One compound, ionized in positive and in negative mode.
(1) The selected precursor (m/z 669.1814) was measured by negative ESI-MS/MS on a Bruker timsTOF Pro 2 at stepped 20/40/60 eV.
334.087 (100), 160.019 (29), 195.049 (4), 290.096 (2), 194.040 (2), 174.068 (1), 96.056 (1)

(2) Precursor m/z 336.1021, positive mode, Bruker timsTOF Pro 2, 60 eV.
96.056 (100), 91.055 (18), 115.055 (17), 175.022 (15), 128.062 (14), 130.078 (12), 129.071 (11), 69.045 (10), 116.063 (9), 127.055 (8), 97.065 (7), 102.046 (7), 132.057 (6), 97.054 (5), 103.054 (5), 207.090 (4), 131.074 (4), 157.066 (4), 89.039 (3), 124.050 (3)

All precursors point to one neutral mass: 335.0943 from 669.1814 as [2M-H]-, 335.0948 from 336.1021 as [M+H]+.
Formula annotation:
C15H17N3O4S
Annotate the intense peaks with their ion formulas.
from the [M+H]+ precursor, 175.022 C10H7OS+; 128.062 C10H8+; 115.055 C9H7+; 96.056 C4H6N3+; 91.055 C7H7+
Inferred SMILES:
Cn1cc(NS(=O)(=O)c2cc(C(=O)O)cc3c2CCCC3)cn1
